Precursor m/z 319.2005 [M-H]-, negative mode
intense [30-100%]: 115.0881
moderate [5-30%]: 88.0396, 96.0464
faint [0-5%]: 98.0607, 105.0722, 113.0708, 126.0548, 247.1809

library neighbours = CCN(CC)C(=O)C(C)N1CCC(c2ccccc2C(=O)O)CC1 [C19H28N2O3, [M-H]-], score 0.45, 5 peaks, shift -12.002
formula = C18H28N2O3
fragments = 115.0881 C5H11N2O-, 96.0464 C5H6NO-, 88.0396 C3H6NO2-
smiles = COCC(=O)NC(C(=O)NC(C)c1cc(C)ccc1C)C(C)C
name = (2S)-N-[1-(2,5-dimethylphenyl)ethyl]-2-(2-methoxyacetamido)-3-methylbutanamide
instrument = Bruker timsTOF Pro 2
collision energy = 60 eV
ccs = 182.4
